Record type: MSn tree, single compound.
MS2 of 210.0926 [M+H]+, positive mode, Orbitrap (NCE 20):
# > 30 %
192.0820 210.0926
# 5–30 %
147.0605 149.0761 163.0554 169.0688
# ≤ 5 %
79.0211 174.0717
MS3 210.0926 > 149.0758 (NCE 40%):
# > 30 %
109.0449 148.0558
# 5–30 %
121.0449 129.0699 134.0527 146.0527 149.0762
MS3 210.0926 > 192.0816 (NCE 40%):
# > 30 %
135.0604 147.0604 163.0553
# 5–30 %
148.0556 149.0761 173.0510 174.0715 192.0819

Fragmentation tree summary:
C11H13FNO2+ -(CH3NO2)-> C10H10F+
C11H13FNO2+ -(H2O)-> C11H11FNO+
Q: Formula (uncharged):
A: C11H12FNO2
Q: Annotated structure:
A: O=C(O)C1CNCC1c1cccc(F)c1
